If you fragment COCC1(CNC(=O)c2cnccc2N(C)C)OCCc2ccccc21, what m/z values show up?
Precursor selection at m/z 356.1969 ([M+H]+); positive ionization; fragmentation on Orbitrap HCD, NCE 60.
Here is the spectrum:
over 30%: [107.0599 [C6H7N2+]	122.0835 [C7H10N2+]	135.0549 [C7H7N2O+]	149.0705 [C8H9N2O+]	164.0816 [C8H10N3O+]]
5 to 30%: [79.0413 [C5H5N+]	121.0755 [C7H9N2+]	139.0861]
